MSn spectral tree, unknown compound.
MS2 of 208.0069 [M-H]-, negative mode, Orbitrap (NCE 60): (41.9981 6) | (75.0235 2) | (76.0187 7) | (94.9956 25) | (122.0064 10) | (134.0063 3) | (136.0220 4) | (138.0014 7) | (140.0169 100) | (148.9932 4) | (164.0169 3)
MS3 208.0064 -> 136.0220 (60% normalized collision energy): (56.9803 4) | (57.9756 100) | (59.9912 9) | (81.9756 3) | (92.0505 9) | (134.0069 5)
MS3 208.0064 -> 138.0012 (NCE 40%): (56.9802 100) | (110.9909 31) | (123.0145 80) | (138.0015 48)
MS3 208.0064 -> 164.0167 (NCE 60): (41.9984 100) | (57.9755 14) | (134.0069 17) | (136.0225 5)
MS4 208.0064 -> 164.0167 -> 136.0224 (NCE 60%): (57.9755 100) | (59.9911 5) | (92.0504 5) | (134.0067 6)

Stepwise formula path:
C9H6NO3S- -(C2O3)-> C7H6NS-
C9H6NO3S- -(C3H2O2)-> C6H4NOS-
C9H6NO3S- -(CO2)-> C8H6NOS- -(CO)-> C7H6NS-
Q: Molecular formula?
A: C9H7NO3S
Q: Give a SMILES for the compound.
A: O=C1CSc2cc(C(=O)O)ccc2N1
